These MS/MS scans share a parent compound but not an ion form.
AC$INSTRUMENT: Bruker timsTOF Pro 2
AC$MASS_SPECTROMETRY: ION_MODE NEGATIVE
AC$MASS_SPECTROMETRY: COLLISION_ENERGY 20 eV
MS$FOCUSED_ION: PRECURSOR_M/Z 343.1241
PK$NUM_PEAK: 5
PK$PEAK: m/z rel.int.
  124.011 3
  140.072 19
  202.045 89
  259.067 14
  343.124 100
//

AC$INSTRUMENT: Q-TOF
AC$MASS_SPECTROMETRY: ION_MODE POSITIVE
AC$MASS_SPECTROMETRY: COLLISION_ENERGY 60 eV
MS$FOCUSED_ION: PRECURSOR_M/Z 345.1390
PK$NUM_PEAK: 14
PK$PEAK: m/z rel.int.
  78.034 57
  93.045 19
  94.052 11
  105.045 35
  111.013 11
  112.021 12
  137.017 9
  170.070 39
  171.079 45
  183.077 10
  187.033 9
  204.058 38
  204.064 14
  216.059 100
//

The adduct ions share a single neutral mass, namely 344.1314 from 343.1241 as [M-H]-; 344.1317 from 345.1390 as [M+H]+.
FORMULA	C17H20N4O2S
FRAGMENTS	from the [M+H]+ precursor, 216.059 C11H10N3S+; 204.058 C10H10N3S+; 170.070 C10H8N3+; 105.045 C6H5N2+; 78.034 C5H4N+
SMILES	CCC(C)C(=O)NCC(=O)Nc1ccnc(Sc2ccccn2)c1
